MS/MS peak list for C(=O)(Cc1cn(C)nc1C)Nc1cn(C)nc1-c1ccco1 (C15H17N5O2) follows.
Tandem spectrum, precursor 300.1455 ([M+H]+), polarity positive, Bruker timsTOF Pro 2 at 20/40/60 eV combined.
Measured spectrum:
mz,intensity,formula
109.0765,100,C6H9N2+
300.1458,71,C15H18N5O2+
164.0821,23,C8H10N3O+
137.0713,6,C7H9N2O+
68.0501,5,
119.0609,3,C7H7N2+
136.0874,3,C7H10N3+
Ion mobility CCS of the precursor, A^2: 169.4
